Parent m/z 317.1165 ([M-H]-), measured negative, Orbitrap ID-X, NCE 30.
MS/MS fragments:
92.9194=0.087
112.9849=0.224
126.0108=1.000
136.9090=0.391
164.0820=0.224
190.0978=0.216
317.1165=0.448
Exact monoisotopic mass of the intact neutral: 318.1247
Top-ranked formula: C16H19ClN4O
Annotated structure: CCc1cc(=O)nc(N2CCN(c3ccccc3Cl)CC2)[nH]1
